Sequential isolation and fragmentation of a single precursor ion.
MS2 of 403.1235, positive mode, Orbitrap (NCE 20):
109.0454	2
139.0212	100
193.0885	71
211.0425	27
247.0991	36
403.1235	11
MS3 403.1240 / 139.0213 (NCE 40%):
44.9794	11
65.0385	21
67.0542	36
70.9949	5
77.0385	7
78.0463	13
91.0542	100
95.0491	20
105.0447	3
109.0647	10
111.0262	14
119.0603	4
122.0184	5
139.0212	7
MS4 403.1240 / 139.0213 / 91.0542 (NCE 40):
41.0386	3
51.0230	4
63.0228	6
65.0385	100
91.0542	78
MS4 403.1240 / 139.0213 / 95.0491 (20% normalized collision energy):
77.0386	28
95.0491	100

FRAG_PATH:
C19H20FN4O3S+, minus C12H13FN4O2 gives C7H7OS+, minus OS gives C7H7+
C19H20FN4O3S+, minus C12H13FN4O2 gives C7H7OS+, minus CS gives C6H7O+
Question: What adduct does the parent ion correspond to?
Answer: [M+H]+
Question: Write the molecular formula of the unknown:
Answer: C19H19FN4O3S
Question: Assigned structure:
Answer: Cc1ccc(S(=O)(=O)CCC(=O)Nc2ncn(Cc3cccc(F)c3)n2)cc1
